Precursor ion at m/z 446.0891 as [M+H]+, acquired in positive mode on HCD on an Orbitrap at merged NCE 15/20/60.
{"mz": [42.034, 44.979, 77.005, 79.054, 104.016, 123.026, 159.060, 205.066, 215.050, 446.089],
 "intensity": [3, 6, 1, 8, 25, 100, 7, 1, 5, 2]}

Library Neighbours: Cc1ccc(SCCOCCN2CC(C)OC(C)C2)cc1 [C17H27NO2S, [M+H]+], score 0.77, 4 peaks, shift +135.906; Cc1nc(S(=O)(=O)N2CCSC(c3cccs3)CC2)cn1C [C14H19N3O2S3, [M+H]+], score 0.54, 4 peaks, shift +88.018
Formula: C22H20FNO4S2
Groups: amide; sulfone; benzene ring; thiophene; aryl fluoride
Smiles: O=C(c1cccc(Oc2ccc(F)cc2)c1)N1CCC(c2cccs2)S(=O)(=O)CC1
